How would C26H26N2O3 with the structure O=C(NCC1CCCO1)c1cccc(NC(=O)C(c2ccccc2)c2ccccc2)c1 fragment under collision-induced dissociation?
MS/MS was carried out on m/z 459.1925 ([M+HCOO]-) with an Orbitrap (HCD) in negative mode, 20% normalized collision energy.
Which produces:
Abundant (30-100%) at m/z 167.086,245.092,413.186.
Low abundance (0-5%) at m/z 44.998.
